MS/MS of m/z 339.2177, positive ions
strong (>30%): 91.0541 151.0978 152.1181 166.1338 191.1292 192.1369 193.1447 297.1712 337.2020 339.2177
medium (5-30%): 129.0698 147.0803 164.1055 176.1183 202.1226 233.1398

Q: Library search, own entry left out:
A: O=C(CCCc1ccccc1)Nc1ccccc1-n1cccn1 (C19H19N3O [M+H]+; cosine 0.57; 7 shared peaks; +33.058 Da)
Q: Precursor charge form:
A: [M+H]+
Q: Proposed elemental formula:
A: C20H26N4O
Q: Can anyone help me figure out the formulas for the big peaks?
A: 193.1447 C10H17N4+; 192.1369 C10H16N4+; 152.1181 C8H14N3+; 151.0978 C7H11N4+; 91.0541 C7H7+
Q: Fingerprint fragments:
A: 91.0541 = benzyl/tropylium
Q: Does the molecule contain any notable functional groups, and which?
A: amide; benzene ring; pyrrolidine; pyrimidine
Q: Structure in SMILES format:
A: Cc1nc(N2CCCC2)nc(C)c1NC(=O)CCCc1ccccc1
Q: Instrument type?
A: Orbitrap ID-X
Q: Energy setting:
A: NCE 60%
